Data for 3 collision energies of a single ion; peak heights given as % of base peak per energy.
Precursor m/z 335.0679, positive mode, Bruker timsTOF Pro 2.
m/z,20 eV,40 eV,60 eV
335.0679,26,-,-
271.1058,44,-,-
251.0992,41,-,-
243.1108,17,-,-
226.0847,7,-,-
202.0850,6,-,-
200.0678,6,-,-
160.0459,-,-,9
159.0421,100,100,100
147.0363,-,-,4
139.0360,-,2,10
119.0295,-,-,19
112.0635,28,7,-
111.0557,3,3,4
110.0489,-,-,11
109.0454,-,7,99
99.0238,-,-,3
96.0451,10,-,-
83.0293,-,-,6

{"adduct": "[M+H]+", "formula": "C13H13F3N2O3S", "smiles": "Cc1noc(NS(=O)(=O)Cc2cccc(C(F)(F)F)c2)c1C"}
